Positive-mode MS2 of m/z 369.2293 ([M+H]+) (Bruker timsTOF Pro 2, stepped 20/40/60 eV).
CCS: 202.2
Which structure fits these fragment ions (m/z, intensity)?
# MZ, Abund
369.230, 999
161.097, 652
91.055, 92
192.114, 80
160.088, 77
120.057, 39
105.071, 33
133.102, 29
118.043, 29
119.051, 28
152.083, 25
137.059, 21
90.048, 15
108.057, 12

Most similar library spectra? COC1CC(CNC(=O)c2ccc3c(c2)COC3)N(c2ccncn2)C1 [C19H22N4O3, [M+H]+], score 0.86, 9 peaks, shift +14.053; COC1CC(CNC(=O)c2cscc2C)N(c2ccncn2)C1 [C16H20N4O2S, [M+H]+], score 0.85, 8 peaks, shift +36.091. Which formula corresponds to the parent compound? C21H28N4O2. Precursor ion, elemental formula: C21H29N4O2+. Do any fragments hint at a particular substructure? 91.055 = benzyl/tropylium. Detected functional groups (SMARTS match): amide, methoxy, benzene ring, pyrrolidine, pyrimidine. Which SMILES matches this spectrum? COC1CC(CNC(=O)c2ccc(CC(C)C)cc2)N(c2ccncn2)C1. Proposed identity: N-{[(2S,4S)-4-methoxy-1-(pyrimidin-4-yl)pyrrolidin-2-yl]methyl}-4-(2-methylpropyl)benzamide.
